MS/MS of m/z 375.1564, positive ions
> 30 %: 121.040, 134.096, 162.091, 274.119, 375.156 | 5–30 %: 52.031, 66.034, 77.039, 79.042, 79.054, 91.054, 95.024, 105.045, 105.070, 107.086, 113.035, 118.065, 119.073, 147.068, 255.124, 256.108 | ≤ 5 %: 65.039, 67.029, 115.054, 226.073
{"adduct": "[M+H]+", "formula": "C20H18N6O2", "diagnostic_ions": "77.039 = phenyl", "rdbe": "15", "class": "Anilides", "smiles": "Cc1ccc(C)c(NC(=O)Cn2cnc(-c3noc(-c4ccncc4)n3)c2)c1", "instrument": "Orbitrap ID-X, MSn scans merged into one pseudo-MS2", "collision_energy": "NCE 20/40/45/60 merged"}
